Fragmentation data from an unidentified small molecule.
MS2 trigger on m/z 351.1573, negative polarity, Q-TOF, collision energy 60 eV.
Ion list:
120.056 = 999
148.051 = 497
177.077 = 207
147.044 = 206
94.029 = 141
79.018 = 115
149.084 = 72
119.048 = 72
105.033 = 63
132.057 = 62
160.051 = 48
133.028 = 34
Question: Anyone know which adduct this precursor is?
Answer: [M-H]-
Question: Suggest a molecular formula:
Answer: C18H20N6O2
Question: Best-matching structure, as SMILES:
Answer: O=C(NCCc1nnc(-c2ccco2)[nH]1)c1ccc(NCC2CC2)nc1
Question: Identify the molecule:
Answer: 6-[(cyclopropylmethyl)amino]-N-{2-[5-(furan-2-yl)-4H-1,2,4-triazol-3-yl]ethyl}pyridine-3-carboxamide
